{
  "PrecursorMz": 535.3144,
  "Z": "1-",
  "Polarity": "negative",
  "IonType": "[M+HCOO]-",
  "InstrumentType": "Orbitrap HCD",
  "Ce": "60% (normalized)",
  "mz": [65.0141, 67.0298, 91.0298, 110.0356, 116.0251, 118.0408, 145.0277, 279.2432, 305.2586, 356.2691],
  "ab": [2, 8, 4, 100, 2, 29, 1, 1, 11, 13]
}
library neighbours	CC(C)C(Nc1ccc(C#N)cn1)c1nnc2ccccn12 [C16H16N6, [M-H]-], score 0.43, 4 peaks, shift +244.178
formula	C26H42N4O5
precursor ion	C27H43N4O7-
rdbe	8
class	Pyrimidine nucleosides / Pyrimidine 2-deoxyribonucleosides
smiles	O1C(CO)C(O)C(C#N)C1n1ccc(NC(=O)CCCCCCCCCCCCCCC)nc1=O
name	Sapacitabine
